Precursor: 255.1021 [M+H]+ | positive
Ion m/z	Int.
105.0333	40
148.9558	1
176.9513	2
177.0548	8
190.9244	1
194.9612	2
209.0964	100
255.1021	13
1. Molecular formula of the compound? C16H14O3
2. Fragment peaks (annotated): 209.0964 C15H13O+, 177.0548 C10H9O3+, 105.0333 C7H5O+
3. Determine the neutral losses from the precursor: CH2O2 (formic acid (or H2O + CO)) to 209.0964; C6H6 (benzene) to 177.0548
4. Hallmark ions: 105.0333 = benzoyl
5. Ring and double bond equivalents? 10
6. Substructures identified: carboxylic acid, ketone, benzene ring
7. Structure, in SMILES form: CC(C(=O)O)c1cccc(C(=O)c2ccccc2)c1
8. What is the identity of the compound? Dexketoprofen
9. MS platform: Orbitrap ID-X
10. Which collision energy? 20% (normalized)
